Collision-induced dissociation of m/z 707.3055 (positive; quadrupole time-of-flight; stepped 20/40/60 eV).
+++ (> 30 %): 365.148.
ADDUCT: [2M+Na]+
FORMULA: C19H22N2O4
FRAGMENTS: 365.148 C19H22N2NaO4+
